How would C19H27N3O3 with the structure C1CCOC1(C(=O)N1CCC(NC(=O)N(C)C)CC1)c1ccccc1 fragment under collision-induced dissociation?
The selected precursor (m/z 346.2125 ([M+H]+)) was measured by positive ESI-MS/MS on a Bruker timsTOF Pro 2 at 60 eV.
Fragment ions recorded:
77.0394:27[C6H5+] 91.0548:2[C7H7+] 105.0343:100[C7H5O+] 128.0629:3[C10H8+] 147.0814:18[C10H11O+]
CCS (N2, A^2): 181.2
